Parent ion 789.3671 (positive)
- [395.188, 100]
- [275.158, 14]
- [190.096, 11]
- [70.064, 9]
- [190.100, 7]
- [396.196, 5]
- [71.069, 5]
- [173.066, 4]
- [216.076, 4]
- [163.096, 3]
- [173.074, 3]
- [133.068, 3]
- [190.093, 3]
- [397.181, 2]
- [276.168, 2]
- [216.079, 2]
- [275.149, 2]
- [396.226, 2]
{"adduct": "[2M+H]+", "formula": "C22H23FN4O2", "smiles": "N#Cc1ccc(OC2CCN(C(=O)NCC3(c4ccccc4F)CCC3)C2)nc1", "instrument": "Bruker timsTOF Pro 2", "collision_energy": "20/40/60 eV combined", "ccs": "280.3"}
